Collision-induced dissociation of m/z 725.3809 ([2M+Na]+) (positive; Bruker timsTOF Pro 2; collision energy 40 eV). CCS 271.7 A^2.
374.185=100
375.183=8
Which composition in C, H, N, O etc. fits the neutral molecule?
C21H25N3O2
